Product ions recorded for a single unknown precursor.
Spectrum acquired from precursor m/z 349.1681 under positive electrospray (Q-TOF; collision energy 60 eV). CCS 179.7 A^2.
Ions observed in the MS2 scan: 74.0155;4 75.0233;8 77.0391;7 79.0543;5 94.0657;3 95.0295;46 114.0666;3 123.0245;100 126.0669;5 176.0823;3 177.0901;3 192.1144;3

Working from [M+H]+: M = 349.1681 - 1.0073 = 348.1608 Da.
Against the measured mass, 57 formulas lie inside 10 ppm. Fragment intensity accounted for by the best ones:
C10H21FN10OS +1.1 ppm, 100%
C15H26FN2O4P -1.7 ppm, 100%
C17H21FN4O3 +3.0 ppm, 100%
C11H22FN8O2P +6.0 ppm, 100%
Explained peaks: C17H21FN4O3 ties C10H21FN10OS. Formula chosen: C17H21FN4O3 (+3.0 ppm, RDBE 9).
Explained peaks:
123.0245 C7H4FO+, loss of C10H18N4O2
114.0666 C4H8N3O+, loss of C13H14FNO2
95.0295 C6H4F+, loss of C11H18N4O3
94.0657 C6H8N+, loss of C11H14FN3O3
79.0543 C6H7+, loss of C11H15FN4O3
77.0391 C6H5+, loss of C11H17FN4O3; phenyl
75.0233 C6H3+, loss of C11H19FN4O3
Explained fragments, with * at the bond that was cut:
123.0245 *C(=O)c1ccccc1F
114.0666 *c1nn(C)c(=O)n1C
95.0295 *c1ccccc1F
79.0543 *c1ccccc1*
Pretty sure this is Cn1nc(C2CC(O)C(CNC(=O)c3ccccc3F)C2)n(C)c1=O - formula checks out as C17H21FN4O3.
Chiral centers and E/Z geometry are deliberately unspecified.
